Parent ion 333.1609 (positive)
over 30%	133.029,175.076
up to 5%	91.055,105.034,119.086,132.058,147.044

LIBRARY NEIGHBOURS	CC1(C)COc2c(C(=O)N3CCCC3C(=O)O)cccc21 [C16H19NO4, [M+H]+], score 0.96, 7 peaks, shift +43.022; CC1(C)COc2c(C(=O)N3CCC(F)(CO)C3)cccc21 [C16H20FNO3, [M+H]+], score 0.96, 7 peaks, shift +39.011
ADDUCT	[M+H]+
FORMULA	C21H20N2O2
FRAGMENTS	175.076 C11H11O2+; 133.029 C8H5O2+; 105.034 C7H5O+
DIAGNOSTIC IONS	105.034 = benzoyl
GROUPS	amide; nitrile; benzene ring
SMILES	CC1(C)COc2c(C(=O)NC3(c4cccc(C#N)c4)CC3)cccc21
INSTRUMENT	Bruker timsTOF Pro 2
COLLISION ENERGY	40 eV
CCS	188.0
